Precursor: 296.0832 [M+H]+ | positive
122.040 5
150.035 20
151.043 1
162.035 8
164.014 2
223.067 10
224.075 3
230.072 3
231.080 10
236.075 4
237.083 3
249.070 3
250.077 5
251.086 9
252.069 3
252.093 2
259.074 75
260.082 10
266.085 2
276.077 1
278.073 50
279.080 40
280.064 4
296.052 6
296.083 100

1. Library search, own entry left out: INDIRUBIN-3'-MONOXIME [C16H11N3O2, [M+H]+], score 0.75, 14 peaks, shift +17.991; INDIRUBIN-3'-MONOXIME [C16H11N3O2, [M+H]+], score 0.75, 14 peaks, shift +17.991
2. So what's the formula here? C16H10FN3O2
3. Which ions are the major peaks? 279.080 C16H10FN3O+; 278.073 C16H9FN3O+; 260.082 C16H10N3O+; 259.074 C16H9N3O+; 150.035 C8H5FNO+
4. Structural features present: benzene ring; indole; aryl fluoride
5. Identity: 5'-fluoroindirubinoxime
6. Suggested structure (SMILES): O=Nc1c(-c2c(O)[nH]c3ccc(F)cc23)[nH]c2ccccc12
7. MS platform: Orbitrap ID-X
8. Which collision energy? stepped or merged NCE 20/30/60
